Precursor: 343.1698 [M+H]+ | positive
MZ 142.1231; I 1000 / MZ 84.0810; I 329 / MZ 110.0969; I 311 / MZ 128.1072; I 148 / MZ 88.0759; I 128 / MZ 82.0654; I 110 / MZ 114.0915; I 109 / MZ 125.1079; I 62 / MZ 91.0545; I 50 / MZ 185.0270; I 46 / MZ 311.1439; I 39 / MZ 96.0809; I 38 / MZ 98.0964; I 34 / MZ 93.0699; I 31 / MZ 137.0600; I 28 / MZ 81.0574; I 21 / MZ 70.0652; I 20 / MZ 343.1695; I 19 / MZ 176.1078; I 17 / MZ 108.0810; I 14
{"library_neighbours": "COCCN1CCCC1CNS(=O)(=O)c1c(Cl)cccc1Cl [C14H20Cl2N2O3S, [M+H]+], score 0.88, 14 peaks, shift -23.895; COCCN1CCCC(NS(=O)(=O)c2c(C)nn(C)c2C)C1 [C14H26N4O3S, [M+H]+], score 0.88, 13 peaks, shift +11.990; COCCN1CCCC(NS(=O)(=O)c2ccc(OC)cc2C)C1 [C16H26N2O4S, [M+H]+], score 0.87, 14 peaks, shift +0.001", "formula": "C16H26N2O4S", "precursor_ion": "C16H27N2O4S+", "fragments": "142.1231 C8H16NO+, 128.1072 C7H14NO+, 110.0969 C7H12N+, 88.0759 C4H10NO+, 84.0810 C5H10N+", "smiles": "c1(OC)ccc(C)cc1S(=O)(=O)NCC1CCCN1CCOC", "instrument": "Bruker timsTOF Pro 2", "collision_energy": "40 eV", "ccs": "178.5"}
